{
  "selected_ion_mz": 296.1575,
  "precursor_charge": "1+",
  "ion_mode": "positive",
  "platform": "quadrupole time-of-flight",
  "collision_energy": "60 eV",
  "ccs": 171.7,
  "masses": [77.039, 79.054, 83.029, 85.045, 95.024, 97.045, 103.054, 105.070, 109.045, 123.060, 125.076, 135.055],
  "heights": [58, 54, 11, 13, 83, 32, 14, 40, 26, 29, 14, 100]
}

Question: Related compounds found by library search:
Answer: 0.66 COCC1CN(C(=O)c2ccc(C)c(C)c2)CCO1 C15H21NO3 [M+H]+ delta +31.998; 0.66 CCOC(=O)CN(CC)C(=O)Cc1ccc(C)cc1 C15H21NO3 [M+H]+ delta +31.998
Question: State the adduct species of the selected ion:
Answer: [M+H-CH3OH]+
Question: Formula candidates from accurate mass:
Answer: C9H23F2N9S (-0.2 ppm), C16H23F2N3O2 (+1.8 ppm), C15H25N3O5 (-9.1 ppm); 28 CHNOPSFCl formulas within 10 ppm
Question: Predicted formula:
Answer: C16H23F2N3O2
Question: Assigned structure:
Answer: COC1(CNC(=O)c2cnn(C3CC3)c2)CCC(C(F)F)CC1
